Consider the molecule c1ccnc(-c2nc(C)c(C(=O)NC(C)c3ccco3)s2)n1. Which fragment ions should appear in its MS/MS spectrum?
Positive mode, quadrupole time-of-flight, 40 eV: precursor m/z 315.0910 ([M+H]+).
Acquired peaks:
strong (>30%): 178.0442 204.0233 221.0500
medium (5-30%): 70.9951 73.0107 95.0496 106.0399 134.0719 176.0288 223.0466
weak (<5%): 98.9900 134.0965 137.0171 180.0405
